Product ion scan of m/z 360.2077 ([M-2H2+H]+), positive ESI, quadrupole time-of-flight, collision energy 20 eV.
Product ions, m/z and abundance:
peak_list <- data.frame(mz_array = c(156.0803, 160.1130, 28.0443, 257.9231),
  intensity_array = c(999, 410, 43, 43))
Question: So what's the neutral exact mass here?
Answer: 363.2311
Question: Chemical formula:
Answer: C23H29N3O
Question: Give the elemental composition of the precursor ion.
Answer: C23H26N3O+
Question: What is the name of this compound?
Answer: 2-[(2,3-dihydro-1H-inden-2-yl)(methyl)amino]-N-[(1-phenylpyrrolidin-3-yl)methyl]acetamide
Question: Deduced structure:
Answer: CN(CC(=O)NCC1CCN(c2ccccc2)C1)C1Cc2ccccc2C1
